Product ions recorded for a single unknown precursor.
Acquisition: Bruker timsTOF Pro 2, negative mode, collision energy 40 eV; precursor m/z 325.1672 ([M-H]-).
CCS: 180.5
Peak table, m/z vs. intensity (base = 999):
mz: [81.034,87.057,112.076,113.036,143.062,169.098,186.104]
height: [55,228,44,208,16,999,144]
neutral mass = 326.1743
precursor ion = C18H21N4O2-
fragments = 186.104 C11H12N3-, 169.098 C8H13N2O2-, 113.036 C4H5N2O2-, 112.076 C6H10NO-, 87.057 C3H7N2O-, 81.034 C5H5O-
formula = C18H22N4O2
rdbe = 10
groups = amide, lactam, benzene ring, pyrazole
smiles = [nH]1nc(CN(C)C(=O)CN2CCCCC2=O)cc1-c1ccccc1
name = N-methyl-2-(2-oxopiperidin-1-yl)-N-[(5-phenyl-1H-pyrazol-3-yl)methyl]acetamide
